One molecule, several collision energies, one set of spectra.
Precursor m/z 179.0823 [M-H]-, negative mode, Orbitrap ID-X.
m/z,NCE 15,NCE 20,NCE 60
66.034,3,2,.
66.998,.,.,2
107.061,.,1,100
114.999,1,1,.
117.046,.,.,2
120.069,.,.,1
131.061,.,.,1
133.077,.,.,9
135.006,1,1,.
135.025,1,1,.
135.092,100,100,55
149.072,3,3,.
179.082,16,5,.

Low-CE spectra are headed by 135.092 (C8H11N2-); high-CE spectra are headed by 107.061 (C6H7N2-).
1. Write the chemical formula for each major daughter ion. 135.092 C8H11N2-, 107.061 C6H7N2-
2. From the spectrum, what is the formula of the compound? C9H12N2O2
3. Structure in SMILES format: O=C(O)Cc1n[nH]c2c1CCCC2
